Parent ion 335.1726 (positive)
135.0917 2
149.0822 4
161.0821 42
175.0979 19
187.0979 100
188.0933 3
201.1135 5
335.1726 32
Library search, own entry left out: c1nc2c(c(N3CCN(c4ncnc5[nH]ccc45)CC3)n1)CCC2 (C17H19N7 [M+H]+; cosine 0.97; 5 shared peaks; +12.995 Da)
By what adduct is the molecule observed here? [M+H]+
Predicted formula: C17H18N8
Major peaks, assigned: 201.1135 C11H13N4+, 187.0979 C10H11N4+, 175.0979 C9H11N4+, 161.0821 C8H9N4+, 149.0822 C7H9N4+
Q: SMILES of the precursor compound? Cc1cc(N2CCN(c3ncnc4cc[nH]c34)CC2)n2nccc2n1
Which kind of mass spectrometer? Orbitrap ID-X
Collision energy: 30% (normalized)
